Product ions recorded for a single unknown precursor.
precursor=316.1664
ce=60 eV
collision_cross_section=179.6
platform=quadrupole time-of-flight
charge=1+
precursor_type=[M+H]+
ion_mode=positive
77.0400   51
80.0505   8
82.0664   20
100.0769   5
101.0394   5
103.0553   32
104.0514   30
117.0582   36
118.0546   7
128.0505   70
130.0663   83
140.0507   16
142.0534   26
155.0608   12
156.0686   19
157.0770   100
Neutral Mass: 315.1583
Precursor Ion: C17H22N3O3+
Fragments: 157.0770 C10H9N2+, 128.0505 C9H6N+, 117.0582 C8H7N+, 104.0514 C7H6N+, 77.0400 C6H5+
Diagnostic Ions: 77.0400 = phenyl
Formula: C17H21N3O3
Rdbe: 9
Groups: amide; alcohol; methoxy; benzene ring; pyrrolidine; pyrazole
Smiles: COC1CC(CO)N(C(=O)Cc2cnn(-c3ccccc3)c2)C1
